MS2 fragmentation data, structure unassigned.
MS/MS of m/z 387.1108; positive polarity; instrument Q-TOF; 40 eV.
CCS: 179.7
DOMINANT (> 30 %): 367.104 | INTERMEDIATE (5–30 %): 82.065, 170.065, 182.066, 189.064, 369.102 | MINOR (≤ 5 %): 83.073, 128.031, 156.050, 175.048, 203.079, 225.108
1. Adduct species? [M+H]+
2. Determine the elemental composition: C16H17F3N4O2S
3. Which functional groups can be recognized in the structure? aniline nitrogen, sulfonamide, pyridine, trifluoromethyl
4. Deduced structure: O=S(=O)(c1cccnc1)N1CCCN(c2ccc(C(F)(F)F)cn2)CC1
